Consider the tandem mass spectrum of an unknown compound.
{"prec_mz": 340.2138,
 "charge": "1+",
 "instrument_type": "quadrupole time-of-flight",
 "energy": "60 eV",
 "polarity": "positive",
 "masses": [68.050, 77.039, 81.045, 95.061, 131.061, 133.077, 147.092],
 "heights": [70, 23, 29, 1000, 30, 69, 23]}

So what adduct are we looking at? [M+H]+. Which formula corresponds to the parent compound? C19H25N5O. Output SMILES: Cn1cnc(CNC(=O)C2C3CCC2(c2ccnn2C2CCC2)C3)c1.
